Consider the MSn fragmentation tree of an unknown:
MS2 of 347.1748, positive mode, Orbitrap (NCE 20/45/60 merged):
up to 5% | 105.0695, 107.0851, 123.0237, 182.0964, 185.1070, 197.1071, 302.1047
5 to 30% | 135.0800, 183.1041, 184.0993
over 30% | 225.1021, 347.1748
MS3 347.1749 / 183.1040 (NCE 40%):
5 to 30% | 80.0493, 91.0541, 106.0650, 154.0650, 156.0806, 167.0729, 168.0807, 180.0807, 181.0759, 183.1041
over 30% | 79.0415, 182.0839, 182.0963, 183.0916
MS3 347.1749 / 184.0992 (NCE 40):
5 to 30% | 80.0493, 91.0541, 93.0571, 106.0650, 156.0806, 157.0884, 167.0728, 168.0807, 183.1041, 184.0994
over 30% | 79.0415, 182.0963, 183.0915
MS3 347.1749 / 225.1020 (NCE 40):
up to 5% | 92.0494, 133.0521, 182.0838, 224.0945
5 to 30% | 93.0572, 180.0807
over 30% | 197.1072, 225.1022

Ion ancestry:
C22H23N2O2+, minus C10H11O2 gives C12H12N2+
C22H23N2O2+, minus C8H10O gives C14H13N2O+
Adduct: [M+H]+
Formula: C22H22N2O2
Smiles: Cc1ccc(OCC(=O)Nc2ccc(Cc3ccncc3)cc2)cc1C
